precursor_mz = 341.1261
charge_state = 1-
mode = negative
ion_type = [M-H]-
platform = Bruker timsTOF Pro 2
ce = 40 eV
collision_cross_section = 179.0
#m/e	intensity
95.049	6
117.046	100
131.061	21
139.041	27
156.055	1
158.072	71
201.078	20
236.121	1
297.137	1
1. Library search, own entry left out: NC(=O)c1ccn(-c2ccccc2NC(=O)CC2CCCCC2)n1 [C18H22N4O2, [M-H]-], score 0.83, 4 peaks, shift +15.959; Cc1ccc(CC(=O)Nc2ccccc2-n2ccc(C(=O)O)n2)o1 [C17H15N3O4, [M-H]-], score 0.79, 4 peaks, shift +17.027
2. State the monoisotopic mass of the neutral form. 342.1328
3. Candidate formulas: C17H18N4O4 (+1.7 ppm), C14H25ClF2N2OS (-3.0 ppm), C12H27ClN4OS2 (+5.5 ppm); 64 CHNOPSFCl formulas within 10 ppm
4. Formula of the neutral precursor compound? C17H18N4O4
5. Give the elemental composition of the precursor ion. C17H17N4O4-
6. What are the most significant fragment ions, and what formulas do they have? 201.078 C10H9N4O-; 158.072 C9H8N3-; 139.041 C7H7O3-; 95.049 C6H7O-
7. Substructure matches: carboxylic acid, amide, benzene ring, pyrazole
8. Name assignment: rac-(1R,3S)-3-{[2-(3-carbamoyl-1H-pyrazol-1-yl)phenyl]carbamoyl}cyclopentane-1-carboxylic acid
9. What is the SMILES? NC(=O)c1ccn(-c2ccccc2NC(=O)C2CCC(C(=O)O)C2)n1
